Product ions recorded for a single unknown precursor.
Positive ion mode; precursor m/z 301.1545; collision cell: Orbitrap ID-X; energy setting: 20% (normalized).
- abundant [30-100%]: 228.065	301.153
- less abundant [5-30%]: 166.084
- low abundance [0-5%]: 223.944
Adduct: [M+H]+
Neutral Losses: C4H11N (diethylamine) to 228.065
Formula: C17H20N2O3
Smiles: CCN(CC)C(=O)c1cccnc1Oc1ccccc1OC
